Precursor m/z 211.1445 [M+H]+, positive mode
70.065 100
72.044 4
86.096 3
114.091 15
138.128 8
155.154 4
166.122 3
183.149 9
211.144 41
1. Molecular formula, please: C11H18N2O2
2. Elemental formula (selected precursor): C11H19N2O2+
3. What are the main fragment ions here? 183.149 C10H19N2O+, 155.154 C9H19N2+, 138.128 C9H16N+, 114.091 C6H12NO+, 70.065 C4H8N+
4. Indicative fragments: 86.096 = leucine/isoleucine immonium; 70.065 = pyrrolinium (proline/pyrrolidine immonium)
5. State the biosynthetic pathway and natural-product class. Amino acids and Peptides > Small peptides
6. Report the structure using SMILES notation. CC(C)CC1NC(=O)C2CCCN2C1=O
7. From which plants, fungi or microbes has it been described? Streptomyces xiamenensis, Aspergillus fumigatus, Vibrio anguillarum, among others
8. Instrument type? Orbitrap ID-X
9. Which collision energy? NCE 30%
